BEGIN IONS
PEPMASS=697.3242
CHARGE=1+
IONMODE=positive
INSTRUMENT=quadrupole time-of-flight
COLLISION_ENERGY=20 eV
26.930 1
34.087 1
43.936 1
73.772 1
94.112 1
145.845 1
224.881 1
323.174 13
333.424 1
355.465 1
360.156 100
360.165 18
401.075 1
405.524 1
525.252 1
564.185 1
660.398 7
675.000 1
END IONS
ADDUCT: [2M+Na]+
FORMULA: C21H23NO3
